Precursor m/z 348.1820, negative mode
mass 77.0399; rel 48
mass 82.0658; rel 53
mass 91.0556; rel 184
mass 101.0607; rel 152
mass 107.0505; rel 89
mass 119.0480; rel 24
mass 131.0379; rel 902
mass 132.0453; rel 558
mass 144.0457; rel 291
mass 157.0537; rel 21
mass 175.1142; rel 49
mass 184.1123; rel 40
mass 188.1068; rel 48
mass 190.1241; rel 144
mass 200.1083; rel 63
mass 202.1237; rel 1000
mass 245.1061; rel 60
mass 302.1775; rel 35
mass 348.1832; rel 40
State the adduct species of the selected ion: [M-H]-
Which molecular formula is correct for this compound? C19H27NO5
Which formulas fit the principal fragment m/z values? 202.1237 C13H16NO-, 144.0457 C9H6NO-, 132.0453 C8H6NO-, 131.0379 C8H5NO-, 91.0556 C7H7-
RDBE: 7
Identify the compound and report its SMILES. CC(C)CC(NC(=O)c1ccccc1COC1CCOCC1)C(=O)O
MS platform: Bruker timsTOF Pro 2
Energy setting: 40 eV
Collision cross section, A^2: 188.4
